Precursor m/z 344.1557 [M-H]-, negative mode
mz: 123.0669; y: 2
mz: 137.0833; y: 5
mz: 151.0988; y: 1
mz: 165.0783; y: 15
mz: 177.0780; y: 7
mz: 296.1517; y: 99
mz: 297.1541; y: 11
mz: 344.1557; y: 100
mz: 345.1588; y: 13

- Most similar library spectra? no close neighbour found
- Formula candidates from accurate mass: C17H23N5OS (+1.9 ppm), C12H18F3N9 (-2.2 ppm), C9H27N7O3S2 (+3.8 ppm); 45 CHNOPSFCl formulas within 10 ppm
- Assigned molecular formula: C17H23N5OS
- What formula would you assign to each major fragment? 296.1517 C16H18N5O-; 177.0780 C8H9N4O-; 165.0783 C7H9N4O-; 137.0833 C6H9N4-
- Losses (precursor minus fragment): CH4S (methanethiol) to 296.1517
- 2D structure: CSCCc1ccccc1NC(=O)C1Cn2c(C)nnc2CN1C
- Which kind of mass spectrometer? Bruker timsTOF Pro 2
- Energy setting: 20 eV
- CCS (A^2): 183.7
